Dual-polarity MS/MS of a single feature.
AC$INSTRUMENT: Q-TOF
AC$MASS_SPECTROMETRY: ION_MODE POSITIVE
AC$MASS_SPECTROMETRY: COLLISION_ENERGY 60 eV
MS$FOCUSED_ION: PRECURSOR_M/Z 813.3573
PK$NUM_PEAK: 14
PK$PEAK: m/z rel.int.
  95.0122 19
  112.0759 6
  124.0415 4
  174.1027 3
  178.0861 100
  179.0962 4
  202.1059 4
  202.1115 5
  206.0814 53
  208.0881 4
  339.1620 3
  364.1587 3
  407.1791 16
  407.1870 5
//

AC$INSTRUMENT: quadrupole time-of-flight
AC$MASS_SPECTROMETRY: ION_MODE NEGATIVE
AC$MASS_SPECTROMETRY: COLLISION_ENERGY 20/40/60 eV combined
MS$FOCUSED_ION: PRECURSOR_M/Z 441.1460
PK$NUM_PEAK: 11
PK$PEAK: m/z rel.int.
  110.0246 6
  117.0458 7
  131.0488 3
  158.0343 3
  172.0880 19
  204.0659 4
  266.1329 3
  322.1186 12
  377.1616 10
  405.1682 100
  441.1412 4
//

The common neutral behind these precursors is 406.1750 from 813.3573 as [2M+H]+, 406.1766 from 441.1460 as [M+Cl]-.
1. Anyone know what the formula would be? C21H22N6O3
2. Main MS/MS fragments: from the [M+Cl]- precursor, 405.1682 C21H21N6O3-; 110.0246 C5H4NO2-
3. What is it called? N-[3-(1-cyclopropyl-1H-1,2,3,4-tetrazol-5-yl)phenyl]-1-(furan-2-carbonyl)piperidine-4-carboxamide
4. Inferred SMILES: O=C(Nc1cccc(-c2nnnn2C2CC2)c1)C1CCN(C(=O)c2ccco2)CC1
